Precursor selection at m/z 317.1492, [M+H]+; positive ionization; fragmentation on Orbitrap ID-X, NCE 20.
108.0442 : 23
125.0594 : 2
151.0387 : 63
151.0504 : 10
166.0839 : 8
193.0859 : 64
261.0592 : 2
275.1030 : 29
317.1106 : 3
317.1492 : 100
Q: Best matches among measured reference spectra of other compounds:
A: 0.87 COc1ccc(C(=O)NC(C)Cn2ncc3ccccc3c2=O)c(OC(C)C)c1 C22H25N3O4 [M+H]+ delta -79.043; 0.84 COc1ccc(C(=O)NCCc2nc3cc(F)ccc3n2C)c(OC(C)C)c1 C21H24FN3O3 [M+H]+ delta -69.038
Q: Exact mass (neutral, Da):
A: 316.1423
Q: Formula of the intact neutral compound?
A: C17H20N2O4
Q: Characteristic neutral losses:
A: C3H6 (propene) to 275.1030
Q: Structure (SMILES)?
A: COc1cc(C(=O)NN=Cc2ccc(C)o2)ccc1OC(C)C
Q: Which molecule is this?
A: 4-isopropoxy-3-methoxy-N'-[(5-methyl-2-furyl)methylene]benzohydrazide
